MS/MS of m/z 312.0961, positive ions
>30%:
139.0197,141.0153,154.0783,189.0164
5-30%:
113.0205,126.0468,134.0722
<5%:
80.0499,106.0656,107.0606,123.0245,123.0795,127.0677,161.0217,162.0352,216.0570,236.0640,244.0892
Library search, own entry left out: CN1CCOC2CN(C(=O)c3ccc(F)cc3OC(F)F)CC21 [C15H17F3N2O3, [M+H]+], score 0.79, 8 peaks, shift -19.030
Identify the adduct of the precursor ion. [M+H]+
State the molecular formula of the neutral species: C14H12F3N3O2
Report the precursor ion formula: C14H13F3N3O2+
Major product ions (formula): 189.0164 C8H4F3O2+, 139.0197 C7H4FO2+, 107.0606 C6H7N2+
Structure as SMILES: O=C(c1c(F)cccc1OC(F)F)N1CCCc2n[nH]cc21
MS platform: Bruker timsTOF Pro 2
CE: 40 eV
CCS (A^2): 168.6
